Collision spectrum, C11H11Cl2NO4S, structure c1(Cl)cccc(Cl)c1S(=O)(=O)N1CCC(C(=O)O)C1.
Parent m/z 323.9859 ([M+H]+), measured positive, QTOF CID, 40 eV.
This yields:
68.050 10 C4H6N+
87.032 21 C3H5NO2+
108.984 9 C6H2Cl+
114.056 5 C5H8NO2+
132.961 13
144.961 100 C6H3Cl2+
160.956 71
162.024 5 C5H8NO3S+
172.968 26
191.050 7
208.923 24 C6H3Cl2O2S+
226.020 7
CCS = 157.9
